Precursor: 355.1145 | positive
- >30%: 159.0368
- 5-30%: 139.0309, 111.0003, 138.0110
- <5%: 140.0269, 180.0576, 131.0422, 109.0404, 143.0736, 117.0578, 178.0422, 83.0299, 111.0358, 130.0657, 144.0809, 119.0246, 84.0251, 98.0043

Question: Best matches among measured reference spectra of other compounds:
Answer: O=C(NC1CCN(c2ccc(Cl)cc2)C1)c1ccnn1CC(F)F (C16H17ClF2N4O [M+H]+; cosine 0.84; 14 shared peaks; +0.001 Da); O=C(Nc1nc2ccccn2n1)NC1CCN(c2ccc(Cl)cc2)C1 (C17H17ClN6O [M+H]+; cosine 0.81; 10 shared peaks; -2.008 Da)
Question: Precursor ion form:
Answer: [M+H]+
Question: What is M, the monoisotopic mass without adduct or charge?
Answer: 354.1059
Question: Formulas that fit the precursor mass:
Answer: C19H18F4S (+1.9 ppm), C16H17ClF2N4O (+3.8 ppm), C13H17F3N2O6 (+9.5 ppm); 103 CHNOPSFCl formulas within 10 ppm
Question: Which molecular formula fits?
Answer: C16H17ClF2N4O
Question: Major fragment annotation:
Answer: 180.0576 C10H11ClN+, 139.0309 C8H8Cl+, 138.0110 C7H5ClN+
Question: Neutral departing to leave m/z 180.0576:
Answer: C6H7F2N3O
Question: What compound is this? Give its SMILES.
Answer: Cn1cc(C(=O)NC2CCN(c3ccc(Cl)cc3)C2)c(C(F)F)n1
Question: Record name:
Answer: N-[1-(4-chlorophenyl)pyrrolidin-3-yl]-3-(difluoromethyl)-1-methyl-1H-pyrazole-4-carboxamide
Question: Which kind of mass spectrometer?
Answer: Bruker timsTOF Pro 2
Question: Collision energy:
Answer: 60 eV
Question: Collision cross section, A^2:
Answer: 182.5
